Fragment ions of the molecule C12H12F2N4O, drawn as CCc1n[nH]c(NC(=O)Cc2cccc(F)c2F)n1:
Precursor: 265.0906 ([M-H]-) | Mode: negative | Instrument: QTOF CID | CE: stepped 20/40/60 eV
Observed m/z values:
111.067 [10] <C4H7N4->; 122.023 [28] <C4H2N4O->; 127.036 [31] <C7H5F2->; 137.047 [100] <C5H5N4O->; 153.016 [13] <C8H3F2O->; 225.078 [4] <C12H9N4O->; 245.085 [42] <C12H10FN4O->; 265.091 [18] <C12H11F2N4O->
